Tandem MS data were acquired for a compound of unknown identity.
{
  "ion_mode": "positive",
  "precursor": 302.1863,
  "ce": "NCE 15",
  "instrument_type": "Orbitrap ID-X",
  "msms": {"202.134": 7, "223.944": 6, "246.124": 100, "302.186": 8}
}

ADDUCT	[M+H]+
PRECURSOR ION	C17H24N3O2+
FORMULA	C17H23N3O2
RDBE	8
SMILES	Cn1c(C2CCN(C(=O)OC(C)(C)C)C2)nc2ccccc21
